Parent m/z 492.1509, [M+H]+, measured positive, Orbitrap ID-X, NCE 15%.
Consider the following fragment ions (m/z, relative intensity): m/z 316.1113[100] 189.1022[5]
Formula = C25H25N5O2S2
Fragments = 316.1113 C16H18N3O2S+
Groups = amide; thioether; benzene ring; thiazole; pyrimidine
Smiles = CCC(Sc1nc(=O)cc(N)n1CCc1ccccc1)C(=O)Nc1nc(-c2ccccc2)cs1
